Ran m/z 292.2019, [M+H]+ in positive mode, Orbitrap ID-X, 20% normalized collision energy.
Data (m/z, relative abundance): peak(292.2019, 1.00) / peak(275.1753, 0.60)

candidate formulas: C16H25N3O2 (-0.2 ppm), C9H25N9S (-2.5 ppm), C11H26ClN7 (+2.8 ppm), C13H26FN3O3 (-4.1 ppm)
formula: C16H25N3O2
fragments: 275.1753 C16H23N2O2+
groups: amide, primary amine, pyrrolidine
smiles: C1CC2(CCCCC2)CN1C(=O)c1conc1C(C)(C)N
